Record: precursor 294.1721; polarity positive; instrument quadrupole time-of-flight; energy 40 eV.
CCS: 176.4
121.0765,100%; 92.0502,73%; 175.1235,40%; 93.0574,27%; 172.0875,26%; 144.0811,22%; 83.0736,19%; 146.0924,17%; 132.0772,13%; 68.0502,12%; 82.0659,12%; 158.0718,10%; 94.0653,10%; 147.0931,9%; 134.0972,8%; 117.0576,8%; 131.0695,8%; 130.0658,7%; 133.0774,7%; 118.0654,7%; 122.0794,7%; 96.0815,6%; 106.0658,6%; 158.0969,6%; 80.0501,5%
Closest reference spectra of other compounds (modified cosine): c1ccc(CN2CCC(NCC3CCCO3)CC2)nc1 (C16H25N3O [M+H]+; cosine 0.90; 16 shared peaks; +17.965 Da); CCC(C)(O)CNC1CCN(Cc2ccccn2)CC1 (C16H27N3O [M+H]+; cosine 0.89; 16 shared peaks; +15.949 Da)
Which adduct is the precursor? [M+H]+
Q: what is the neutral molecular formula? C17H19N5
Major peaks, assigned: 175.1235 C11H15N2+, 121.0765 C7H9N2+, 92.0502 C6H6N+
Structure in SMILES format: N#Cc1cccnc1NC1CCN(Cc2ccccn2)CC1
